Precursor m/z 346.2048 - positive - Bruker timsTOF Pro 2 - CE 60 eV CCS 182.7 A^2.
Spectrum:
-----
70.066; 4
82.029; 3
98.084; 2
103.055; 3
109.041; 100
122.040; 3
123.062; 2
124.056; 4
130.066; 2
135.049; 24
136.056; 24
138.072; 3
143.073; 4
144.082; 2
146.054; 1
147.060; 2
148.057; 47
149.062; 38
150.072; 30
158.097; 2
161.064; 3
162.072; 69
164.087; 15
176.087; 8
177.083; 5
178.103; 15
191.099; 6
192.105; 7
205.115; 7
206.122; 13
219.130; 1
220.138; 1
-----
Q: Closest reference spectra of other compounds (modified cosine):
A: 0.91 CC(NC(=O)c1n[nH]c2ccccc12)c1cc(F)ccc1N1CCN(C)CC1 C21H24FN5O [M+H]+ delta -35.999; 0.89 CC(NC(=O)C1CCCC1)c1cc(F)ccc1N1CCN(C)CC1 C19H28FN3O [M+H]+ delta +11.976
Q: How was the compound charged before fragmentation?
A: [M+H]+
Q: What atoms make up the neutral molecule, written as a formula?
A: C18H24FN5O
Q: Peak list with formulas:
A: 162.072 C10H9FN+, 148.057 C9H7FN+, 109.041 C5H5N2O+
Q: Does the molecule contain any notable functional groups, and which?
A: amide; tertiary amine; aniline nitrogen; benzene ring; piperazine; pyrazole; aryl fluoride
Q: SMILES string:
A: N1(c2ccc(F)cc2C(C)NC(=O)c2cn[nH]c2C)CCN(C)CC1
